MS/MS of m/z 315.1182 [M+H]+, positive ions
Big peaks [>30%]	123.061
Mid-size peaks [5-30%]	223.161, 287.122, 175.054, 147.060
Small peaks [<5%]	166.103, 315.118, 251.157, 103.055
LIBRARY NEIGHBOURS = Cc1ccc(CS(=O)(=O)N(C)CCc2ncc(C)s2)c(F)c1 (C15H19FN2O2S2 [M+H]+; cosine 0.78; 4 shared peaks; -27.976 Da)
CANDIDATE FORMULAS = C22H15FO (+0.7 ppm), C9H23ClN6S2 (-1.6 ppm), C14H19FN2O3S (+2.8 ppm), C16H17F3O3 (-6.5 ppm); 52 CHNOPSFCl formulas within 10 ppm
FORMULA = C14H19FN2O3S
FRAGMENTS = 287.122 C13H20FN2O2S+, 123.061 C8H8F+
GROUPS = lactam; sulfonamide; benzene ring; piperazine; aryl fluoride
SMILES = CCC1C(=O)NCCN1S(=O)(=O)Cc1ccc(C)cc1F
INSTRUMENT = Bruker timsTOF Pro 2
COLLISION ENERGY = 20 eV
CCS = 166.8
